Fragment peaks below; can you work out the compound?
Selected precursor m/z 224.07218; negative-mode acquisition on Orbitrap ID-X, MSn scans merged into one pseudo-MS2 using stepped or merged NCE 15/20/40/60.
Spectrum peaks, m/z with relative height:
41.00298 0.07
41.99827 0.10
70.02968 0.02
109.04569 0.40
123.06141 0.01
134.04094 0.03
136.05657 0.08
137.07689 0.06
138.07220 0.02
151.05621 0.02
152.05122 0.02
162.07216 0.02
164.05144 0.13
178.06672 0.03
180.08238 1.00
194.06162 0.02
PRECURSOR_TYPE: [M-H]-. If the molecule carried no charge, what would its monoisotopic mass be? 225.0801. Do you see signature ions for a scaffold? 41.99827 = cyanate. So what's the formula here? C11H12FNO3. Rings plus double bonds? 6. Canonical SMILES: CC(=O)NC(C(=O)O)c1ccc(F)c(C)c1.
